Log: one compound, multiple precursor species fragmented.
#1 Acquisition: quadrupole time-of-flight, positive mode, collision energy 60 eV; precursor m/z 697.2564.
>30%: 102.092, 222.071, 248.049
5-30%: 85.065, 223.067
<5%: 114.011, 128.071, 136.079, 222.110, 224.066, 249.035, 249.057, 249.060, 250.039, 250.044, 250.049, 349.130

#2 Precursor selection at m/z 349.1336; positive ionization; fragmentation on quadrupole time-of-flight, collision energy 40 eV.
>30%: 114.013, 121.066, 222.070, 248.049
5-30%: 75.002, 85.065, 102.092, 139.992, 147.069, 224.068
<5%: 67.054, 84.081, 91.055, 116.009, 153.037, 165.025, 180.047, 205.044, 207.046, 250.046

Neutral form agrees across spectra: 348.1246 from 697.2564 as [2M+H]+, 348.1263 from 349.1336 as [M+H]+.
- Molecular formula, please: C16H20N4O3S
- Major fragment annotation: from the [M+H]+ precursor, 248.049 C11H10N3O2S+; 222.070 C10H12N3OS+; 121.066 C8H9O+; 114.013 C3H4N3S+; 102.092 C5H12NO+
- What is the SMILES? c1(Cc2cccc(OC)c2)nnc(NC(=O)NCC2CCCO2)s1
